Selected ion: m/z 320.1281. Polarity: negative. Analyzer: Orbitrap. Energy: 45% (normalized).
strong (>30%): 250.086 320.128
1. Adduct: [M-H]-
2. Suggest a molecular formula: C20H19NO3
3. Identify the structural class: Organooxygen compounds
4. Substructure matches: amide, ketone, benzene ring, furan
5. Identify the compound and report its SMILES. Cc1c(C(=O)c2ccccc2)oc2cc(NC(=O)C(C)C)ccc12
